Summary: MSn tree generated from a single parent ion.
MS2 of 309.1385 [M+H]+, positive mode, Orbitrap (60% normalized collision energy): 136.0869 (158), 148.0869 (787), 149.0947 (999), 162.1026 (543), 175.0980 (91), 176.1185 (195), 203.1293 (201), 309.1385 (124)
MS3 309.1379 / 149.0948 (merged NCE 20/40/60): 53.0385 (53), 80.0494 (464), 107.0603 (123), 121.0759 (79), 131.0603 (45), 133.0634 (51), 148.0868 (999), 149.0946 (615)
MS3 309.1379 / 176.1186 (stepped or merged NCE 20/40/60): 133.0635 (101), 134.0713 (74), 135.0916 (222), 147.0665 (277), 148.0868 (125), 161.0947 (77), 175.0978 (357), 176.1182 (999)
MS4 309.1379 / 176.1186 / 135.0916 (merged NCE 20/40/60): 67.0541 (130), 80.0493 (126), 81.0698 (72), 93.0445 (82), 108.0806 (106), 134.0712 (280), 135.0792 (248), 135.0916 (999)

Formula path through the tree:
C14H21N4O2S+, minus C6H10NO2S gives C8H11N3+
C14H21N4O2S+, minus C4H7NO2S gives C10H14N3+, minus C2H3N gives C8H11N2+
Proposed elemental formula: C14H20N4O2S
Structural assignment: O=S(=O)(C1CC1)N1CCN(c2ncnc3c2CCC3)CC1
